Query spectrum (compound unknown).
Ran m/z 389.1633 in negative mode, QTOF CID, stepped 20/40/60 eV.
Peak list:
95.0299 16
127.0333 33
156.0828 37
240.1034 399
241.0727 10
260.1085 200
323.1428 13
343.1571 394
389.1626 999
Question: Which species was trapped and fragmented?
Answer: [M+HCOO]-
Question: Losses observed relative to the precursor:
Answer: CH2O2 (formic acid from the adduct) to 343.1571
Question: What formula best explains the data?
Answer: C18H21FN4O2
Question: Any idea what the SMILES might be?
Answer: c1cnnn1CC1(O)CCN(C(=O)C2(Cc3ccccc3F)CC2)C1
